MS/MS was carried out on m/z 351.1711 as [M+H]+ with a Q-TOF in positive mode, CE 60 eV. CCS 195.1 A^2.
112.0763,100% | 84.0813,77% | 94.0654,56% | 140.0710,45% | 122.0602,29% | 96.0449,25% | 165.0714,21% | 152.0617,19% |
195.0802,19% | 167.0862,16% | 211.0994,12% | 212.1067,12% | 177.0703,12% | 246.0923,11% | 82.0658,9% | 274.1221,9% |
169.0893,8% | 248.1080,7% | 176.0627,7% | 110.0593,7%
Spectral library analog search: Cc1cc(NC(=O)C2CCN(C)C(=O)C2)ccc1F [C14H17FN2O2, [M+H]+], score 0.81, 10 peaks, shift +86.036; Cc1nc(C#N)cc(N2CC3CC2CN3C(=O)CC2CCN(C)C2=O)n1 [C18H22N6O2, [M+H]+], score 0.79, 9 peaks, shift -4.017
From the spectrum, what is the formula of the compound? C21H22N2O3
MS2 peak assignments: 112.0763 C6H10NO+, 94.0654 C6H8N+, 84.0813 C5H10N+
Identify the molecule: N-[3-(2,3-dihydro-1-benzofuran-5-yl)phenyl]-1-methyl-2-oxopiperidine-4-carboxamide
Give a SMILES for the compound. CN1CCC(C(=O)Nc2cccc(-c3ccc4c(c3)CCO4)c2)CC1=O
